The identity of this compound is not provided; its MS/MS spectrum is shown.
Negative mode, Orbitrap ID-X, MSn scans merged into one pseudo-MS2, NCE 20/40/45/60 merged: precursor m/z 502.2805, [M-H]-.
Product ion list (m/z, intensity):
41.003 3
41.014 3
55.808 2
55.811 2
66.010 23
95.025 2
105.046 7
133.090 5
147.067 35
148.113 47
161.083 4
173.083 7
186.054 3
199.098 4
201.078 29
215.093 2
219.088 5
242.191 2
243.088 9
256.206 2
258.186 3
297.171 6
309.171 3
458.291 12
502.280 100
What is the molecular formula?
C29H37N5O3
Elucidated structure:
C1(CCc2cc(CC)nc(CC)c2)(C2CCCC2)CC(O)=C(Cc2nc3nc(C)cc(C)n3n2)C(=O)O1
Proper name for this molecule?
Filibuvir
